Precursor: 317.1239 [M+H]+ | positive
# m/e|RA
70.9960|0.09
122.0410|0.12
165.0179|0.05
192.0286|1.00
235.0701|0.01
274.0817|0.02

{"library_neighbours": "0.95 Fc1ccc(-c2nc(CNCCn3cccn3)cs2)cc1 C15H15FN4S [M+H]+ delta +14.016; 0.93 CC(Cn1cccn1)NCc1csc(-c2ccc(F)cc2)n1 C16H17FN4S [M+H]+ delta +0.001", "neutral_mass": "316.1158", "formula": "C16H17FN4S", "smiles": "Cc1cnn(CCNCc2csc(-c3ccc(F)cc3)n2)c1", "instrument": "Bruker timsTOF Pro 2", "collision_energy": "40 eV", "ccs": "175.6"}
